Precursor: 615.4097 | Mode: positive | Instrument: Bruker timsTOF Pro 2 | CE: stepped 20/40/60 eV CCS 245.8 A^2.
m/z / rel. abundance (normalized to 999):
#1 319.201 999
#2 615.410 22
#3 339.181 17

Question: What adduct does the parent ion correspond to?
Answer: [2M+Na]+
Question: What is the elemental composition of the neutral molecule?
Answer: C16H28N2O3
